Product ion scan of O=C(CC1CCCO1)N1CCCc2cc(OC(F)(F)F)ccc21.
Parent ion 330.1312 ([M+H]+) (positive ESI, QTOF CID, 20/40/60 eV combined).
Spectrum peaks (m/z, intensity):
71.0509=16 "C4H7O+",113.0608=4 "C6H9O2+",130.0662=4,
131.0738=2,133.0463=2,140.0510=2,
150.0358=2,190.0485=38 "C8H7F3NO+",201.0408=2 "C9H6F3NO+",
202.0486=5 "C9H7F3NO+",216.0415=31,218.0800=100 "C12H12NO3+",
226.0487=5,244.0599=10 "C11H9F3NO2+",312.1222=2 "C16H17F3NO2+",
330.1319=55 "C16H19F3NO3+"
